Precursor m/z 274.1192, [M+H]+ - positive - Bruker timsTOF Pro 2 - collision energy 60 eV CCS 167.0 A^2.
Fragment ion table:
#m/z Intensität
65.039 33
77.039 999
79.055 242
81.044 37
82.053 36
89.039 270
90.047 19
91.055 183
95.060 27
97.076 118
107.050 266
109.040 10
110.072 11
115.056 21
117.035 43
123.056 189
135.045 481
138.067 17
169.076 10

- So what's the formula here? C14H15N3O3
- Structure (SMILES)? Cc1cc(C(=O)NCc2cccc(C(=O)O)c2)n(C)n1
